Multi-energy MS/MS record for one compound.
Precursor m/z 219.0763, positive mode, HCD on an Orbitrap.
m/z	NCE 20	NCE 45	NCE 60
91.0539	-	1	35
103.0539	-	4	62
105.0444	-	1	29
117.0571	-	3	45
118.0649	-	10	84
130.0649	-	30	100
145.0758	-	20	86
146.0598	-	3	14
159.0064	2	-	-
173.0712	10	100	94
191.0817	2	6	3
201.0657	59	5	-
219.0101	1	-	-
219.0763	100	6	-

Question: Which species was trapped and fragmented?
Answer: [M+H]+
Question: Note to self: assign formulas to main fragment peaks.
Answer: 201.0657 C11H9N2O2+; 173.0712 C10H9N2O+; 145.0758 C9H9N2+
Question: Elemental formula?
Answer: C11H10N2O3
Question: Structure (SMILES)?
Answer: Cc1c[nH]c(=O)n1-c1cccc(C(=O)O)c1
